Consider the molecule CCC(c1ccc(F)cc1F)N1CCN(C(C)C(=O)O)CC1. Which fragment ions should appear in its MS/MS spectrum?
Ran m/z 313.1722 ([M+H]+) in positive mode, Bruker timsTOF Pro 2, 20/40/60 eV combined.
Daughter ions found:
High:
127.0361 [C7H5F2+]
Mid:
155.0676 [C9H9F2+],159.1140 [C7H15N2O2+],313.1732 [C16H23F2N2O2+],113.1081 [C6H13N2+]
Low:
107.0301
